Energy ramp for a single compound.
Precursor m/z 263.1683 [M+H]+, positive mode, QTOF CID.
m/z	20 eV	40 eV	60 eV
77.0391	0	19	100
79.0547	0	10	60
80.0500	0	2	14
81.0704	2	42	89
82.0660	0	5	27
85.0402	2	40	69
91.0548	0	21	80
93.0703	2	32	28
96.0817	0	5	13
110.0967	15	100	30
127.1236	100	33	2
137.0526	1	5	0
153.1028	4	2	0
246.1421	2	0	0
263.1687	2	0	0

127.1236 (C7H15N2+) is most intense at low collision energy but is overtaken by 77.0391 (C6H5+) at high collision energy.
Formula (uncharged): C11H20F2N4O. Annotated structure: NCC(F)(F)CNC(=O)N1CC(N)C2(CCC2)C1.
